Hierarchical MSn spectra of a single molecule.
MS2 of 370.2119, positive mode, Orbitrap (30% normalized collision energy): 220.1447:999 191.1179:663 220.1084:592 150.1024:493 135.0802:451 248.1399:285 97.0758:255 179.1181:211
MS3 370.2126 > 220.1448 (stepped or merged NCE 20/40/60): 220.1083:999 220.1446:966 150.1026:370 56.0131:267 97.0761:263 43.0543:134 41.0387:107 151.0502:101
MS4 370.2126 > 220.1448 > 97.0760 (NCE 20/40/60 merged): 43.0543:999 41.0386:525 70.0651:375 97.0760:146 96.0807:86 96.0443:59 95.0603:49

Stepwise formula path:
C21H28N3O3+ -(C9H10O2)-> C12H18N3O+ -(C7H9NO)-> C5H9N2+
What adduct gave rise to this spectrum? [M+H]+. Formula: C21H27N3O3. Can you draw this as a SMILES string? Cc1ccc(C)c(OCC(=O)N2CCC3CCC32c2nnc(C(C)C)o2)c1.
